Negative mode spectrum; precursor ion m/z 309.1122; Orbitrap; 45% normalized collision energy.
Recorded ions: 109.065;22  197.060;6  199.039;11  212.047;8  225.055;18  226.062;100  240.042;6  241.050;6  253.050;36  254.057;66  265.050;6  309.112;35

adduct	[M-H]-
formula	C19H18O4
smiles	Oc1cc(-c2cc3ccc(O)cc3o2)cc(O)c1CC=C(C)C
name	Moracin C
main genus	Morus
